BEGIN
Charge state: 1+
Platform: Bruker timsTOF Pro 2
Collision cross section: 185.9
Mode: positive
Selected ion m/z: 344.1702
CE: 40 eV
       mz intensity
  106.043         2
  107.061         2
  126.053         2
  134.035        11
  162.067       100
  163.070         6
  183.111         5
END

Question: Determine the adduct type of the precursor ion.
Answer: [M+H]+
Question: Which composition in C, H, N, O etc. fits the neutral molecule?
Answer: C15H20F3N5O
Question: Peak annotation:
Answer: 183.111 C7H14F3N2+, 162.067 C8H8N3O+, 134.035 C6H4N3O+
Question: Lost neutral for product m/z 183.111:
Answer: C8H7N3O
Question: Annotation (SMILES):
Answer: FC(F)(F)CN1CCN(C(=O)Nc2cnc(C3CC3)nc2)CC1C
